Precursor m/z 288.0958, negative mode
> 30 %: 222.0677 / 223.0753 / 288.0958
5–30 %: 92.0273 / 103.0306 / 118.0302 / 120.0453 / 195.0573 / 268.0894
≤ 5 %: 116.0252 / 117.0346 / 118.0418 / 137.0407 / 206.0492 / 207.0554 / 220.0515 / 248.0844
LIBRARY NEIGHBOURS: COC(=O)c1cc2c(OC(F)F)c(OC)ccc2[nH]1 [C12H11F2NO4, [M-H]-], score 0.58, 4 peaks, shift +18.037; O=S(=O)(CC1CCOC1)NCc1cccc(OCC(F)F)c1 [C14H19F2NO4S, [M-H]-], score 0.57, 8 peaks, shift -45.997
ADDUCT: [M-H]-
CANDIDATE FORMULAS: C15H13F2N3O (+1.4 ppm), C9H15N5O6 (+2.9 ppm), C10H22ClFNO3P (+7.2 ppm); 31 CHNOPSFCl formulas within 10 ppm
FORMULA: C15H13F2N3O
PRECURSOR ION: C15H12F2N3O-
FRAGMENTS: 268.0894 C15H11FN3O-; 223.0753 C13H9N3O-; 222.0677 C13H8N3O-; 195.0573 C12H7N2O-; 120.0453 C7H6NO-
NEUTRAL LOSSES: FH (hydrogen fluoride) to 268.0894
SMILES: N#Cc1ccnc(NCc2cccc(OCC(F)F)c2)c1
INSTRUMENT: Bruker timsTOF Pro 2
COLLISION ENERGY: stepped 20/40/60 eV
CCS: 167.6
